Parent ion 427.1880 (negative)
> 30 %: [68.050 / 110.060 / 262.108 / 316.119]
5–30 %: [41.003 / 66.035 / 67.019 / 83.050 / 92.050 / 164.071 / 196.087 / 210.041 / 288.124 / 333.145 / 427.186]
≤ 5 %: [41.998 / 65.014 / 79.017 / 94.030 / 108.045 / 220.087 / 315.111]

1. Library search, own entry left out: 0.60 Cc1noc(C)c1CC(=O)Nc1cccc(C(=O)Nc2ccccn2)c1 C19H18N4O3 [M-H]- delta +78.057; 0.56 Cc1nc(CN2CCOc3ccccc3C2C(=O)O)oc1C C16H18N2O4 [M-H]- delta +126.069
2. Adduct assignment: [M-H]-
3. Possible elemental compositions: C24H24N6O2 (-1.9 ppm), C21H33O7P (-2.6 ppm), C25H33O2PS (+3.2 ppm), C15H31F2N6O2PS (+4.2 ppm), C18H28F4N2O5 (+4.3 ppm); 68 CHNOPSFCl formulas within 5 ppm
4. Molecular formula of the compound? C24H24N6O2
5. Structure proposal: Cc1ccc(CNC(=O)CCc2nnc3c4cc(-c5ccc(C)c(C)c5)nn4ccn23)o1
6. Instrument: Orbitrap ID-X, MSn scans merged into one pseudo-MS2
7. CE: merged NCE 20/30/40/60
